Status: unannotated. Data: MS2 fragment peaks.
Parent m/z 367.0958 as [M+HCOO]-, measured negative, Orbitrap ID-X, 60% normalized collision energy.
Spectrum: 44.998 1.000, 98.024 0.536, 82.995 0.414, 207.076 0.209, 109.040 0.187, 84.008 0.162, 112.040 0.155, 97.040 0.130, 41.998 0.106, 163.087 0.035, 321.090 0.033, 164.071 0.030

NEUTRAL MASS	322.0987
PRECURSOR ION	C16H19N2O6S-
FRAGMENTS	207.076 C10H11N2O3-, 109.040 C5H5N2O-, 98.024 C4H4NO2-, 84.008 C3H2NO2-, 82.995 C4H3S-
DIAGNOSTIC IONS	41.998 = cyanate
FORMULA	C15H18N2O4S
RDBE	8
GROUPS	amide, imide, thiophene
SMILES	O=C(CN1C(=O)CCC1=O)NC1(c2cccs2)CCOCC1
